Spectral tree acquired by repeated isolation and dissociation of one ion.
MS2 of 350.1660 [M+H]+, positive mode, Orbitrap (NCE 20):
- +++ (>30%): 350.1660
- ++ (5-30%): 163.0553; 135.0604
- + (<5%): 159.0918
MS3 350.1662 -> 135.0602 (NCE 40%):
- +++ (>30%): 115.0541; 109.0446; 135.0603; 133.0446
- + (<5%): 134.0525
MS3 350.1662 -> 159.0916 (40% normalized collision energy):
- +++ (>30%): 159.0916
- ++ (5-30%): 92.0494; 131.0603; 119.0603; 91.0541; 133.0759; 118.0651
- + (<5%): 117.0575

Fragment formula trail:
C21H21FN3O+ -(C12H13N3O)-> C9H8F+
C21H21FN3O+ -(C11H10FNO)-> C10H11N2+
1. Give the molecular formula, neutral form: C21H20FN3O
2. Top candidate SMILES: Cc1nc2ccccc2n1C1CN(C(=O)C2(c3ccc(F)cc3)CC2)C1
